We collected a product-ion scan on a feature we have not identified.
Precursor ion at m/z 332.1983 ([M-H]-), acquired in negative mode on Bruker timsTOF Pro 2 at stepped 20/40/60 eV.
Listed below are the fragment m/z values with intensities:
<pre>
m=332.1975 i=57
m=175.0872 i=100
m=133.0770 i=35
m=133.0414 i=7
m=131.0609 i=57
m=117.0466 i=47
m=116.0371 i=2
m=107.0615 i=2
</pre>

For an [M-H]- ion, the uncharged species has mass 332.1983 + 1.0073 = 333.2056 Da.
Formula: C18H27N3O3, +1.0 ppm, RDBE 7 (one of 17 candidates at 10 ppm).
Interpretation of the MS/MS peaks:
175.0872 C10H11N2O-, loss of C8H15NO2
133.0770 C8H9N2-, loss of C10H17NO3
133.0414 C7H5N2O-, loss of C11H21NO2
131.0609 C8H7N2-, loss of C10H19NO3
117.0466 C7H5N2-, loss of C11H21NO3
Product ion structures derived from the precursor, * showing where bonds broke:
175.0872 *N1c2ccccc2NC(=O)CC1C
Note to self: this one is CCCCN(CCO)CC(=O)N1c2ccccc2NC(=O)CC1C, C18H27N3O3.
This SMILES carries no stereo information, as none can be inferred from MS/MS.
